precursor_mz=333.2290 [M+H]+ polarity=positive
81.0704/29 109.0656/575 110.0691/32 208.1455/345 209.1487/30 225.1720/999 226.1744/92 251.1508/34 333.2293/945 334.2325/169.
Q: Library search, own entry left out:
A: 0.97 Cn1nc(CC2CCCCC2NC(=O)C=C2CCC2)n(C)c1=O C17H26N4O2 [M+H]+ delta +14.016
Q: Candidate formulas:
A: C18H28N4O2 (+1.5 ppm), C18H36OS2 (+2.9 ppm), C16H33N2O3P (-3.5 ppm), C14H24N10 (+9.6 ppm); 15 CHNOPSFCl formulas within 10 ppm
Q: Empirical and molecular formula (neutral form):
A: C18H28N4O2
Q: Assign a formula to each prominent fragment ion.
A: 251.1508 C12H19N4O2+, 225.1720 C11H21N4O+, 208.1455 C11H18N3O+, 109.0656 C7H9O+
Q: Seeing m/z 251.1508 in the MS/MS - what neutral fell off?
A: C6H10
Q: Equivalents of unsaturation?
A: 7
Q: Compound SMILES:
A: Cn1nc(CC2CCCCC2NC(=O)C=C2CCCC2)n(C)c1=O
Q: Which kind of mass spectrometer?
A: Bruker timsTOF Pro 2
Q: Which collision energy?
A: 20 eV
Q: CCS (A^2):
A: 188.0
